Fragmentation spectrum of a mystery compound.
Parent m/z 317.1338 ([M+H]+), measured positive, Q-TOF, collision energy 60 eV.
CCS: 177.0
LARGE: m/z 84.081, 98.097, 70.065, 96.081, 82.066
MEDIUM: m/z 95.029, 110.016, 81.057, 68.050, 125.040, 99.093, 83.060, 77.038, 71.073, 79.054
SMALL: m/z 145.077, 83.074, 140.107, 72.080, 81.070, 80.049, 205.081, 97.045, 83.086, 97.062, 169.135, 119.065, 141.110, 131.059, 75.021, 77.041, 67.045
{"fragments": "98.097 C6H12N+, 96.081 C6H10N+, 84.081 C5H10N+, 82.066 C5H8N+, 70.065 C4H8N+", "formula": "C14H21FN2O3S", "rdbe": "5", "smiles": "C1CC(N(C)S(=O)(=O)c2ccc(F)c(OC)c2)CN(C)C1"}
